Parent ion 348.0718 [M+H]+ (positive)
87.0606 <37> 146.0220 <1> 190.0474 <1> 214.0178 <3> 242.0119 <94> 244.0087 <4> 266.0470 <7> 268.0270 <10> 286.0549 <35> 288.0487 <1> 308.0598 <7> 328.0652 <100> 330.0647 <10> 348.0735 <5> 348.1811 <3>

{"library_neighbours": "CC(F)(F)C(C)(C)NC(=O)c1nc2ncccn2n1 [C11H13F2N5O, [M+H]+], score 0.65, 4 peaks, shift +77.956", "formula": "C14H15F2NO5S", "groups": "carboxylic acid; amide; sulfone; benzene ring", "smiles": "CS(=O)(=O)c1cc(NC(=O)CC2CC(F)(F)C2)cc(C(=O)O)c1", "name": "3-[2-(3,3-difluorocyclobutyl)acetamido]-5-methanesulfonylbenzoic acid", "instrument": "Bruker timsTOF Pro 2", "collision_energy": "20 eV", "ccs": "186.9"}
